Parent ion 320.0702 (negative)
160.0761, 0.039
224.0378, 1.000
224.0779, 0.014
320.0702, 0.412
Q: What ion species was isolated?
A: [M-H]-
Q: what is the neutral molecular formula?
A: C14H15N3O4S
Q: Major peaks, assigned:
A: 224.0378 C10H10NO3S-; 160.0761 C10H10NO-
Q: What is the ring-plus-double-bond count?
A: 9
Q: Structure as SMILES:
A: Cc1cc(NS(=O)(=O)c2ccc(NC(=O)C3CC3)cc2)no1
Q: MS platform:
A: Orbitrap ID-X
Q: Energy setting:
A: NCE 20%
